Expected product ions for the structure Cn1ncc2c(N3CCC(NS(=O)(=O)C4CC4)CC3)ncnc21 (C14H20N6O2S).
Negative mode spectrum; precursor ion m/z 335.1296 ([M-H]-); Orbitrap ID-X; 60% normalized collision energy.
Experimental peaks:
m/z         norm. int.
-----------------------
61.970      2
63.962      24
64.970      24
79.981      24
105.001     28
105.996     7
120.012     65
133.052     3
146.028     100
148.063     38
149.083     2
160.063     2
176.094     4
231.137     28
